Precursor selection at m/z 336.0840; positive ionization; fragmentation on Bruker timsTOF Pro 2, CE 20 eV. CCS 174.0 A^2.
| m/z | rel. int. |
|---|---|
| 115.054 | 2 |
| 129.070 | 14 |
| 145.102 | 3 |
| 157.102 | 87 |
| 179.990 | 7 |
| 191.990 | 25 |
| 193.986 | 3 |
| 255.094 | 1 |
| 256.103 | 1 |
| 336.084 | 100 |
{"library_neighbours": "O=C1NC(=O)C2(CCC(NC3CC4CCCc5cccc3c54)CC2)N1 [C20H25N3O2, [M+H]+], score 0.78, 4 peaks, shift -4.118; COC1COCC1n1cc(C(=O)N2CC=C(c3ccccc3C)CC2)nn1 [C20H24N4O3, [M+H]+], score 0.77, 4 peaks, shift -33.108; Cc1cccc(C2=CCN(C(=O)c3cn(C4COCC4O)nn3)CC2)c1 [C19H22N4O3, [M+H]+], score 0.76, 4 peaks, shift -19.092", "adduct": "[M+H]+", "formula": "C15H17N3O2S2", "fragments": "157.102 C12H13+, 145.102 C11H13+, 129.070 C10H9+", "name": "2-[({2',3'-dihydrospiro[cyclopropane-1,1'-inden]-3-yl}methyl)amino]-1,3-thiazole-5-sulfonamide", "smiles": "NS(=O)(=O)c1cnc(NCC2CC23CCc2ccccc23)s1"}
